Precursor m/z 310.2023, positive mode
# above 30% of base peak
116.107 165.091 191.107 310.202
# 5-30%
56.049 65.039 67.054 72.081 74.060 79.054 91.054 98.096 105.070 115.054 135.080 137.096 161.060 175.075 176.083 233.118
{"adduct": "[M+H]+", "formula": "C17H27NO4", "name": "Metipranolol", "smiles": "CC(=O)Oc1c(C)cc(OCC(O)CNC(C)C)c(C)c1C", "instrument": "Orbitrap ID-X, MSn scans merged into one pseudo-MS2", "collision_energy": "merged NCE 20/30/40/45/60"}
